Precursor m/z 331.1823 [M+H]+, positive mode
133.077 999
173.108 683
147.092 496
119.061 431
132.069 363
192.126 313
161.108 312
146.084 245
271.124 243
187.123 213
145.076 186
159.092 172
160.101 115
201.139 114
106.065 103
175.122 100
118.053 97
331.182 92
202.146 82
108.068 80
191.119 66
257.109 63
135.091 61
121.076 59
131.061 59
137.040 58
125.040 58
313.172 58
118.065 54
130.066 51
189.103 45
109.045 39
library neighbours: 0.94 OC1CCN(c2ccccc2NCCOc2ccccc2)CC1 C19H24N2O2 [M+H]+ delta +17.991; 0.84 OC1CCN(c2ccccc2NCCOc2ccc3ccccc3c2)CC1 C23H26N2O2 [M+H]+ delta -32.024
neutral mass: 330.1744
formula: C19H23FN2O2
fragments: 147.092 C9H11N2+; 133.077 C8H9N2+; 119.061 C7H7N2+
smiles: OC1CCN(c2ccccc2NCCOc2cccc(F)c2)CC1
instrument: Bruker timsTOF Pro 2
collision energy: 40 eV
ccs: 173.5
